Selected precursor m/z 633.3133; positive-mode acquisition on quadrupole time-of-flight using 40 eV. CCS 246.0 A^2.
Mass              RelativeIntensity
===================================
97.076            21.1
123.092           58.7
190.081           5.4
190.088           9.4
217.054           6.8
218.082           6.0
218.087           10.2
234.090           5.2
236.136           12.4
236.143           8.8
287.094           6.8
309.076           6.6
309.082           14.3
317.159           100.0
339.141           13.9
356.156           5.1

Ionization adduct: [2M+H]+
Provide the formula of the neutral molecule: C16H20N4O3
Formula, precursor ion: C32H41N8O6+
Note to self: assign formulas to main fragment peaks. 317.159 C16H21N4O3+, 190.088 C11H12NO2+, 123.092 C7H11N2+, 97.076 C5H9N2+
What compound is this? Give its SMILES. Cc1c(C(C)NC(=O)NCc2ccc3c(c2)OCO3)cnn1C
